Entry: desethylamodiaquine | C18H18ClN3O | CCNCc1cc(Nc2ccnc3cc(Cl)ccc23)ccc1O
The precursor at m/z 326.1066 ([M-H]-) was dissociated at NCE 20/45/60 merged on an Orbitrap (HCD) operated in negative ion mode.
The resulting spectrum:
**30-100%** 281.047 326.105
**5-30%** 173.035 245.071 246.079
